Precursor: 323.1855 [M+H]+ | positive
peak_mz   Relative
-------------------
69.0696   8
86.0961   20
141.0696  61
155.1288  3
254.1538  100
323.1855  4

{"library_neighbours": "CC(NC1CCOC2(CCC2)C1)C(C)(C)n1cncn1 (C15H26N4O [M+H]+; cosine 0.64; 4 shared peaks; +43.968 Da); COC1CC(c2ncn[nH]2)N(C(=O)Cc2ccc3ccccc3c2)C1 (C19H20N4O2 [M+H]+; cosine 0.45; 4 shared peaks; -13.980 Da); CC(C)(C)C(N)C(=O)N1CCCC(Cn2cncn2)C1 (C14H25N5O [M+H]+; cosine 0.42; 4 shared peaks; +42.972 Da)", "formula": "C19H22N4O", "fragments": "254.1538 C17H20NO+, 141.0696 C11H9+, 86.0961 C5H12N+, 69.0696 C5H9+", "smiles": "CC(C)C(Cn1ccnn1)NC(=O)Cc1cccc2ccccc12", "instrument": "Orbitrap ID-X", "collision_energy": "stepped or merged NCE 15/20/30/60"}
